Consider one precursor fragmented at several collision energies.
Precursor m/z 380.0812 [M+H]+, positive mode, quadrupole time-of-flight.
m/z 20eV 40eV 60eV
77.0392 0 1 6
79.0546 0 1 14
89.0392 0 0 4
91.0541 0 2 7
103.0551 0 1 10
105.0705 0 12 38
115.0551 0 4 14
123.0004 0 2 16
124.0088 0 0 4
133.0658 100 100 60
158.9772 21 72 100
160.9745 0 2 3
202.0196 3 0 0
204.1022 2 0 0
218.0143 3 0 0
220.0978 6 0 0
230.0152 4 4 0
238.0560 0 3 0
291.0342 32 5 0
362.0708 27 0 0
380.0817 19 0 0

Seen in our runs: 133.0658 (C9H9O+) tops the low-energy scan, 158.9772 (C7H5Cl2+) tops the high-energy scan.
- Assign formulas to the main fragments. 362.0708 C19H18Cl2NO2+; 158.9772 C7H5Cl2+; 133.0658 C9H9O+; 123.0004 C7H4Cl+; 115.0551 C9H7+; 105.0705 C8H9+; 79.0546 C6H7+
- Top-ranked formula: C19H19Cl2NO3
- Translate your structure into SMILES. O=C(C1OCCc2ccccc21)N(CCO)Cc1ccc(Cl)c(Cl)c1
